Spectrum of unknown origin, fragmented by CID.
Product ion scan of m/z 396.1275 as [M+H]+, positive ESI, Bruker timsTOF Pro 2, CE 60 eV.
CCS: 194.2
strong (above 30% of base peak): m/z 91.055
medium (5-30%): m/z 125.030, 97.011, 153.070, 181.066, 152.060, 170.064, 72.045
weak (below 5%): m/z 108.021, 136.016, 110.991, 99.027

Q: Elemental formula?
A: C22H21NO4S
Q: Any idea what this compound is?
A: 4-(benzyloxy)-2-[2-(thiophen-3-yl)morpholine-4-carbonyl]phenol
Q: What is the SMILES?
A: c1ccccc1COc1ccc(O)c(C(=O)N2CCOC(c3ccsc3)C2)c1
